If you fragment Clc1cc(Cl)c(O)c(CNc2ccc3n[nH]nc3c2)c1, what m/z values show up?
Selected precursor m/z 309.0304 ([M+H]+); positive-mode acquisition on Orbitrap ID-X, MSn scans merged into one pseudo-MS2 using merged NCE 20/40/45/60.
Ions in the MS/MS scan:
309.0308 30 C13H11Cl2N4O+
174.9714 54 C7H5Cl2O+
139.0058 10
135.0665 100 C6H7N4+
134.0587 14 C6H6N4+
129.0101 13 C6H6ClO+
112.0074 9 C6H5Cl+
107.0603 23
80.0494 63
75.0229 27
63.0229 8
53.0386 23
